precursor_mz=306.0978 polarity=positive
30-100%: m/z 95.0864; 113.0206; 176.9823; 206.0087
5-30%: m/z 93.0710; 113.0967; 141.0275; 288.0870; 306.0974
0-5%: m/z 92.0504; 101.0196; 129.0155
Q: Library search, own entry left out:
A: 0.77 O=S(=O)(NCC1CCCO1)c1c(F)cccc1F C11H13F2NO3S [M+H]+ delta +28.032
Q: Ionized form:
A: [M+H]+
Q: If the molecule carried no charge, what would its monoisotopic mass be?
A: 305.0897
Q: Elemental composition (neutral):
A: C13H17F2NO3S
Q: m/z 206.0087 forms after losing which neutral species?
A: C6H12O
Q: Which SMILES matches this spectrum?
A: c1(F)ccc(F)c(S(=O)(=O)NCC2CCOC(C)C2)c1
Q: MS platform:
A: Bruker timsTOF Pro 2
Q: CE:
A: stepped 20/40/60 eV
Q: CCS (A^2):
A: 159.8
